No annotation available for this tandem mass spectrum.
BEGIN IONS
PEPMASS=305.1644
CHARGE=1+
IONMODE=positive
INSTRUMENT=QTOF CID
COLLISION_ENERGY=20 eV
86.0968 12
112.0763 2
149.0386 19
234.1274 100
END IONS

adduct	[M+H]+
fragments	234.1274 C9H20N3O2S+, 86.0968 C5H12N+
formula	C12H24N4O3S
smiles	CCNC(=O)N1CCN(S(=O)(=O)N2CCCCC2)CC1
